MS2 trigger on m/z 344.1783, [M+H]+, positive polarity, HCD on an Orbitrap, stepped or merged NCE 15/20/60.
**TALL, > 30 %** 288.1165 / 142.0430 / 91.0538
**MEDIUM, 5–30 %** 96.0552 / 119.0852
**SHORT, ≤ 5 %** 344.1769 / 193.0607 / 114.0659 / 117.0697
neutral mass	343.1718
formula	C19H25N3OS
groups	amide; thioether; benzene ring; pyrazole
smiles	c12c(nn(C(C)(C)C)c1NC(=O)C(CC)c1ccccc1)CSC2
